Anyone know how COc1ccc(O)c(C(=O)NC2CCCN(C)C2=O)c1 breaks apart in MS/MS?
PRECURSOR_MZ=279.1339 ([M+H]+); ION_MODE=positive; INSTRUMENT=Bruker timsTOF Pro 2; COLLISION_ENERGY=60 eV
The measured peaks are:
151.0405 / 178 (C8H7O3+); 129.1025 / 63 (C6H13N2O+); 123.0447 / 198 (C7H7O2+); 111.0926 / 227 (C6H11N2+); 108.0208 / 435 (C6H4O2+); 95.0498 / 711 (C6H7O+); 84.0814 / 999 (C5H10N+); 82.0653 / 51 (C5H8N+); 80.0259 / 52 (C5H4O+); 70.0656 / 98 (C4H8N+); 67.0543 / 35 (C5H7+).
